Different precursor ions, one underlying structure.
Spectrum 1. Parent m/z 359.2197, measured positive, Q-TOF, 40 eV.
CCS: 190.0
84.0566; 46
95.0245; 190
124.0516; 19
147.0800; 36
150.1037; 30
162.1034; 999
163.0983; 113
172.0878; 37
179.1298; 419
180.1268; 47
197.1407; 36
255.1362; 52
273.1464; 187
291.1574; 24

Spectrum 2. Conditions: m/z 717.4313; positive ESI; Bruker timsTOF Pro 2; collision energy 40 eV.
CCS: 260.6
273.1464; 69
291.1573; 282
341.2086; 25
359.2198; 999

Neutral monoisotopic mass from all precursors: 358.2124 from 359.2197 as [M+H]+, 358.2120 from 717.4313 as [2M+H]+.
formula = C18H26N6O2
fragments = from the [2M+H]+ precursor, 359.2198 C18H27N6O2+, 291.1573 C13H19N6O2+, 273.1464 C13H17N6O+
smiles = Cn1cnnc1C1CC(O)C(CNC(=O)c2ccnn2C2CCCC2)C1
